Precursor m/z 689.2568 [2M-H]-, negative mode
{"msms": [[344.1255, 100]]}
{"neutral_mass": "345.1325", "formula": "C17H19N3O5", "fragments": "344.1255 C17H18N3O5-", "instrument": "Bruker timsTOF Pro 2", "collision_energy": "20 eV", "ccs": "249.4"}
